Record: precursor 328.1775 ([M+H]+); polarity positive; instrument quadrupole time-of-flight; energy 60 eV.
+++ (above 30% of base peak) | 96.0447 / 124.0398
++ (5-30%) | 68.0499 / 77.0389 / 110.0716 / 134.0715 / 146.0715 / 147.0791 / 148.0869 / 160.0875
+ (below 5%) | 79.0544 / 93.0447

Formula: C17H21N5O2
Smiles: CCc1nc(C(=O)N2CC3CCC(C2)N3c2cc(C)ncn2)co1
Name: 3-(2-ethyl-1,3-oxazole-4-carbonyl)-8-(6-methylpyrimidin-4-yl)-3,8-diazabicyclo[3.2.1]octane
